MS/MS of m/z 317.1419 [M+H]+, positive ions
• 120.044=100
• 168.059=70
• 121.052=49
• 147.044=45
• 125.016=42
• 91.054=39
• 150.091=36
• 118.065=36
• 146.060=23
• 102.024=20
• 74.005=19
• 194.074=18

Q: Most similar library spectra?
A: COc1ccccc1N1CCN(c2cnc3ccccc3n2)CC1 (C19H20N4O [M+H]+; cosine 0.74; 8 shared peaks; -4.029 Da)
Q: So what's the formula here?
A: C16H20N4OS
Q: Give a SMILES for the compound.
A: COc1ccccc1N1CCN(c2nnc(C3CC3)s2)CC1
Q: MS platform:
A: Orbitrap ID-X
Q: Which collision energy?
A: NCE 60%
